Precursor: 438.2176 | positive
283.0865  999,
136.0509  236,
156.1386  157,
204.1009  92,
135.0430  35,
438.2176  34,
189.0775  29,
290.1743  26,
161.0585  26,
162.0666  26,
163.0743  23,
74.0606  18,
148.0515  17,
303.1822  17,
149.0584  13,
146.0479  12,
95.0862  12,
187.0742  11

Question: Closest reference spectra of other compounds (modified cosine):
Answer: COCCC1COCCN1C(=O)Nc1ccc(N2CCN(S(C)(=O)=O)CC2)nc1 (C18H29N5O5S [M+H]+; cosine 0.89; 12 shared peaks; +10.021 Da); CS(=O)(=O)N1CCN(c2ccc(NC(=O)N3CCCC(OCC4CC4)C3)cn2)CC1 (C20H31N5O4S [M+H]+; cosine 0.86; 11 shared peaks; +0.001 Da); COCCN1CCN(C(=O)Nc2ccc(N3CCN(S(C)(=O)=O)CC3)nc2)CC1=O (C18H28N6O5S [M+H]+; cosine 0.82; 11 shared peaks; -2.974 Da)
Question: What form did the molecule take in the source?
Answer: [M+H]+
Question: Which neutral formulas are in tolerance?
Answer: C20H31N5O4S (+1.5 ppm), C16H35F3N3O3PS (+3.3 ppm), C26H32NO3P (-3.8 ppm), C12H27F4N9O4 (-4.3 ppm), C17H27N9O5 (-7.3 ppm); 120 CHNOPSFCl formulas within 10 ppm
Question: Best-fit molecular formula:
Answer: C20H31N5O4S
Question: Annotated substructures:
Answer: sulfonamide; urea; pyridine; piperazine
Question: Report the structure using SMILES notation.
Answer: CS(=O)(=O)N1CCN(c2ccc(NC(=O)N3CCOCC(C4CCC4)C3)cn2)CC1
Question: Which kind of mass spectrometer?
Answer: Bruker timsTOF Pro 2
Question: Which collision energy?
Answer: 40 eV
Question: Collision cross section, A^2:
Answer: 211.3
